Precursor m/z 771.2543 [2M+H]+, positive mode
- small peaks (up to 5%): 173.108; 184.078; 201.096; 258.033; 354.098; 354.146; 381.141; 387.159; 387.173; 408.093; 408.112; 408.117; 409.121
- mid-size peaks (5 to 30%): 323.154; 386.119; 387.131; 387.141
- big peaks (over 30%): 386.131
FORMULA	C20H17F2N3O3
FRAGMENTS	386.131 C20H18F2N3O3+
SMILES	COC(=O)c1cc(NC(=O)c2ccc(-n3nc(C)cc3C)cc2)c(F)cc1F
INSTRUMENT	Bruker timsTOF Pro 2
COLLISION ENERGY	stepped 20/40/60 eV
